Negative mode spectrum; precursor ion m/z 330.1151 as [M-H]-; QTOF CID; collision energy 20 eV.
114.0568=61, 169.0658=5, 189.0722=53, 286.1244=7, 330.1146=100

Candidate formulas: C9H20F2N5O4P (+0.8 ppm), C18H18FNO4 (+1.2 ppm), C12H27FNO2PS2 (+5.7 ppm); 59 CHNOPSFCl formulas within 10 ppm. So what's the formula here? C18H18FNO4. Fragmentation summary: 286.1244 C17H17FNO2-, 189.0722 C12H10FO-, 114.0568 C5H8NO2-. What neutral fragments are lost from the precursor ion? CO2 (carbon dioxide) to 286.1244. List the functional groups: carboxylic acid, amide, benzene ring, pyrrolidine, furan, aryl fluoride. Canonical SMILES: O=C(O)C1CCN(C(=O)CCc2ccc(-c3ccccc3F)o2)C1.
